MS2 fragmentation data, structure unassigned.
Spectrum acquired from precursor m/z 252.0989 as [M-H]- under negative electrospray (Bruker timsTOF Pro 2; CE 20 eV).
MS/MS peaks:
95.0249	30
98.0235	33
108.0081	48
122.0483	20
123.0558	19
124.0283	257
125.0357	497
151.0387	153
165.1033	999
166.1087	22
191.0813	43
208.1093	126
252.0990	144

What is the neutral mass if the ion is [M-H]-? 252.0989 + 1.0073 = 253.1062 Da.
Formula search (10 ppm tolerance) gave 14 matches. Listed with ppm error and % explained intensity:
C11H15N3O4 -0.3 ppm, 81%
C9H17F2N3OS +0.5 ppm, 47%
C6H16ClN7O2 +3.1 ppm, 15%
C9H14F3N3O2 +9.3 ppm, 69%
m/z 208.1093 unexplained by C9H14F3N3O2; explained by C11H15N3O4 as C10H14N3O2-.
Fragments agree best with C11H15N3O4, which has 6 rings plus double bonds and a -0.3 ppm error.
Peak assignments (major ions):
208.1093 C10H14N3O2-, loss of carbon dioxide (CO2)
191.0813 C10H11N2O2-, loss of CH3NO2
125.0357 C5H5N2O2-, loss of C6H9NO2
124.0283 C5H4N2O2-, loss of C6H10NO2
108.0081 C5H2NO2-, loss of C6H12N2O2
Observed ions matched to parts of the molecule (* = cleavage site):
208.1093 *C(CC(C)C)NC(=O)c1ccc(=O)[nH]n1
125.0357 *C(=O)c1ccc(=O)[nH]n1
124.0283 *C(=O)c1ccc(=O)[nH]n1
Note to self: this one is CC(C)CC(NC(=O)c1ccc(=O)[nH]n1)C(=O)O, C11H15N3O4.
